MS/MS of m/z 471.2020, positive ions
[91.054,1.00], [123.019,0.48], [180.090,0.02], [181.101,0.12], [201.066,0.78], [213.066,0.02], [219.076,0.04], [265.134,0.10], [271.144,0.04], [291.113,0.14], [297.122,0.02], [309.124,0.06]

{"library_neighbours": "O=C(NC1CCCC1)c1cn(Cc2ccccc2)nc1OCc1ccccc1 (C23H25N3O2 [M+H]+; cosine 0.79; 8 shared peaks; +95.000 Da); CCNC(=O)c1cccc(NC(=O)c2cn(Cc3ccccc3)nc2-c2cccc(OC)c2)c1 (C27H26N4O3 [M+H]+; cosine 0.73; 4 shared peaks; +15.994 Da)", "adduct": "[M+H]+", "formula": "C27H26N4O4", "fragments": "291.113 C18H15N2O2+, 201.066 C11H9N2O2+, 91.054 C7H7+", "smiles": "COc1ccc(NC(C)=O)cc1NC(=O)c1cn(Cc2ccccc2)nc1OCc1ccccc1", "instrument": "Orbitrap ID-X", "collision_energy": "30% (normalized)"}
